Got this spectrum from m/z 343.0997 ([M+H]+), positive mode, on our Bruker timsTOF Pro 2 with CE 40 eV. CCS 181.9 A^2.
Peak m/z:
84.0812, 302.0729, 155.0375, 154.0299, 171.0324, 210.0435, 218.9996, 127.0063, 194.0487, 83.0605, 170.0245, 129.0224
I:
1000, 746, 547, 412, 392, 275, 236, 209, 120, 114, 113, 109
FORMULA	C14H19ClN4O2S
SMILES	CC(CC#N)NS(=O)(=O)c1cnc(N2CCCCC2)c(Cl)c1
NAME	5-chloro-N-(1-cyanopropan-2-yl)-6-(piperidin-1-yl)pyridine-3-sulfonamide
